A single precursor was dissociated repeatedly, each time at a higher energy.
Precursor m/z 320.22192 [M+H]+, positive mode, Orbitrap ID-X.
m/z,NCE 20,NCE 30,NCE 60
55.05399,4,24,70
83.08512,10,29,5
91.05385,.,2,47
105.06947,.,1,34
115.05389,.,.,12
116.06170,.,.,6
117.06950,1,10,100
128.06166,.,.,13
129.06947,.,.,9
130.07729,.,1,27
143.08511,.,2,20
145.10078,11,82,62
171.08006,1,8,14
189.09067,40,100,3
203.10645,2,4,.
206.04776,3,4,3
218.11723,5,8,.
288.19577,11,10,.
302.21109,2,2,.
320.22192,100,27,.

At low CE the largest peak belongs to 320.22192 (C19H30NO3+); by high CE, 117.06950 (C9H9+) is largest.
Assigned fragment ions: 288.19577 C18H26NO2+; 189.09067 C12H13O2+; 171.08006 C12H11O+; 145.10078 C11H13+; 143.08511 C11H11+; 130.07729 C10H10+; 128.06166 C10H8+; 117.06950 C9H9+
What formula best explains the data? C19H29NO3
Give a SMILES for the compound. c12cc(C(=O)O)ccc1CCCC2CNC(COC)CC(C)C
